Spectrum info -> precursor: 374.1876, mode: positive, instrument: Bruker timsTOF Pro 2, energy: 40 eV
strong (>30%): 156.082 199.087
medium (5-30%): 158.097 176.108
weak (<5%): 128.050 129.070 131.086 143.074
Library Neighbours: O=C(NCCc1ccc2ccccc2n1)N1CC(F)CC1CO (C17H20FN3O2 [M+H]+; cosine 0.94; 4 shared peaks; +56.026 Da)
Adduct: [M+H]+
Formula: C23H23N3O2
Precursor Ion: C23H24N3O2+
Smiles: O=C(NCCc1ccc2ccccc2n1)N1CCC2(C1)OCc1ccccc12
Name: N-[2-(quinolin-2-yl)ethyl]-3H-spiro[2-benzofuran-1,3'-pyrrolidine]-1'-carboxamide
